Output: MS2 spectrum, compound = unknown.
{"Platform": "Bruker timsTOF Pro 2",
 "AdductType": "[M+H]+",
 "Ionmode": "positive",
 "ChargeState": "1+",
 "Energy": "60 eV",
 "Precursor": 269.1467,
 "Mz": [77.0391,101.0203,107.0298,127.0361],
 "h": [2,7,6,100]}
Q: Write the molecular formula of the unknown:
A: C14H18F2N2O
Q: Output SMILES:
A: NC(=O)CC1CCCCN1Cc1c(F)cccc1F
